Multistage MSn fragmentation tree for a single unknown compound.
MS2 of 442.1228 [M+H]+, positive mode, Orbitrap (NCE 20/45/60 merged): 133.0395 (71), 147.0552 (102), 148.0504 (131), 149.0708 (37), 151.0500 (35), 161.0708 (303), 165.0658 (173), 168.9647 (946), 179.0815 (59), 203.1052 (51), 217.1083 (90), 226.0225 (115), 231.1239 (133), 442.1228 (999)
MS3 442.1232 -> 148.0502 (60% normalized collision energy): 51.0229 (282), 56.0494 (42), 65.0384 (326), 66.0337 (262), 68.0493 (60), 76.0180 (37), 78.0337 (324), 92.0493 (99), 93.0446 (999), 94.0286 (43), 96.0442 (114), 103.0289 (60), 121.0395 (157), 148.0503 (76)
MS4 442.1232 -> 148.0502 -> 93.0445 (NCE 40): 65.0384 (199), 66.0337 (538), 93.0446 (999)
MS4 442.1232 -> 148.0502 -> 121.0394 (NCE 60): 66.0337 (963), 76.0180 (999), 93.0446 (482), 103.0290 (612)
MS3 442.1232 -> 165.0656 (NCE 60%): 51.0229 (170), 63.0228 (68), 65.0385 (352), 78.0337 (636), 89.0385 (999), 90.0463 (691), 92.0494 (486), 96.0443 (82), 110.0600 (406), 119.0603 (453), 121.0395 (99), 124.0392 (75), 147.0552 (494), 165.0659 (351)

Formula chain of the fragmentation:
C21H25BrN5O+ -(C14H19BrN2)-> C7H6N3O+ -(C2HNO)-> C5H5N2+
C21H25BrN5O+ -(C14H19BrN2)-> C7H6N3O+ -(CHN)-> C6H5N2O+
Question: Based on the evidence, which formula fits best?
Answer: C21H24BrN5O
Question: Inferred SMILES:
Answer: CCc1noc(-c2cccnc2N2CCCN(Cc3ccc(Br)cc3)CC2)n1
Question: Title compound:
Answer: 1-[(4-BROMOPHENYL)METHYL]-4-[3-(3-ETHYL-1,2,4-OXADIAZOL-5-YL)PYRIDIN-2-YL]-1,4-DIAZEPANE
